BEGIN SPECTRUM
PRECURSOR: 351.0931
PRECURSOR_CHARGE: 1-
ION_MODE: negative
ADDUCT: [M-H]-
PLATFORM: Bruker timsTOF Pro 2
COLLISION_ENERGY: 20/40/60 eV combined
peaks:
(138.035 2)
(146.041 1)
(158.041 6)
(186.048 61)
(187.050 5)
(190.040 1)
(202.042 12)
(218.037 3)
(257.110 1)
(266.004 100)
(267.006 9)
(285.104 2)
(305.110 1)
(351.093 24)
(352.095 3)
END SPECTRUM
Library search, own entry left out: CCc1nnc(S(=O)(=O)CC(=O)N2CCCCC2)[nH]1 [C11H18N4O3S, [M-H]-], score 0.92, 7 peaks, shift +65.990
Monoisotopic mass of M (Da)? 352.1005
Candidate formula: C15H17FN4O3S
Identify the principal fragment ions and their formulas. 266.004 C10H5FN3O3S-
Which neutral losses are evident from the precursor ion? C5H11N (piperidine) to 266.004
Which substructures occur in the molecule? amide, sulfone, benzene ring, piperidine, aryl fluoride
What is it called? 2-{[5-(2-fluorophenyl)-4H-1,2,4-triazol-3-yl]sulfonyl}-1-(piperidin-1-yl)ethan-1-one
Identify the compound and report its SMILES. O=C(CS(=O)(=O)c1nnc(-c2ccccc2F)[nH]1)N1CCCCC1
